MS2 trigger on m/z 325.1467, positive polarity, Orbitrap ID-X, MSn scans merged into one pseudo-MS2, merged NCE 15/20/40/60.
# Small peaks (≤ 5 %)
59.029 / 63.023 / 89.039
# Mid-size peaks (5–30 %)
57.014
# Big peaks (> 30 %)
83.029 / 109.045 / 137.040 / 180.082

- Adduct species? [M+H]+
- Suggest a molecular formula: C18H17FN4O
- Can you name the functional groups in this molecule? amide, benzene ring, aryl fluoride
- Suggested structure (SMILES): Cc1cccc(C(=O)NCCn2cc(-c3ccccc3)nn2)c1F
